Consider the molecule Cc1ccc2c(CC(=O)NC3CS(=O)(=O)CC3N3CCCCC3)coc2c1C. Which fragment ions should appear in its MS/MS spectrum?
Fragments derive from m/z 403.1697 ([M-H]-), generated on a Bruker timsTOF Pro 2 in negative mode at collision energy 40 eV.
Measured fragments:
{pic 78.9860 / 19; pic 174.0599 / 10; pic 185.0605 / 22; pic 201.0913 / 3; pic 202.0865 / 22; pic 228.1028 / 100; pic 242.1182 / 7; pic 244.0985 / 5; pic 252.1025 / 10; pic 254.1187 / 39; pic 270.1176 / 4; pic 339.2070 / 7}
